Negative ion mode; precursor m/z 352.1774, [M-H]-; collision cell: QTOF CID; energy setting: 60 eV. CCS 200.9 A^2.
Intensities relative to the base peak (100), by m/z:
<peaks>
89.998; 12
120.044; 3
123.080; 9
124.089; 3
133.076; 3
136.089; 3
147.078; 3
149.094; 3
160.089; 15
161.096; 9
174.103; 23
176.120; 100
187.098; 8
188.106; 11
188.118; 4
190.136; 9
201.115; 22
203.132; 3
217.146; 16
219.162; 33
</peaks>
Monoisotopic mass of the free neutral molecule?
353.1852
Report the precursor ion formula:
C19H22N5O2-
Fragment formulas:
219.162 C12H19N4-; 176.120 C10H14N3-; 174.103 C10H12N3-
Annotation, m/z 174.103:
C10H12N3-
What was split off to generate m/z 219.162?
C7H3NO2
Determine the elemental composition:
C19H23N5O2
Calc. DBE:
11
Which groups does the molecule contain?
amide; nitrile; pyrrolidine; furan
What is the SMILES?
c1(C2CN(C(=O)c3cc(C#N)oc3C)CC2C2CC2)nc(C(C)C)n[nH]1
